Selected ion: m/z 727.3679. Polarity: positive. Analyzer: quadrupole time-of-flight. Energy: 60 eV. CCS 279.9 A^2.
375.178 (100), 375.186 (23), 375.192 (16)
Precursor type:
[2M+Na]+
Formula:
C20H24N4O2
